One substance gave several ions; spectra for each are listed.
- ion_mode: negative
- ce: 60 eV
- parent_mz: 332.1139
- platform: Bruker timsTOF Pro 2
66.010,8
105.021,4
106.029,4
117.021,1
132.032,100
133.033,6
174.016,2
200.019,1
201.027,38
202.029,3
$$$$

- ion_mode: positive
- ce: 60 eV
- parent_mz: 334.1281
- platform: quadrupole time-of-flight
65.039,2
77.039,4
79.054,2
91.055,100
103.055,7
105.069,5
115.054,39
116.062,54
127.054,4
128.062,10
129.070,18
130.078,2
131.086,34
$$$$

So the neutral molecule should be 333.1212 from 332.1139 as [M-H]-; 333.1208 from 334.1281 as [M+H]+.
1. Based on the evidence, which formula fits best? C16H14F3N5
2. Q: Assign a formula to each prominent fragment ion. from the [M-H]- precursor, 132.032 C5H2N5-
3. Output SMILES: FC(F)(F)c1nc(NCc2ccc(C3CC3)cc2)c2nc[nH]c2n1
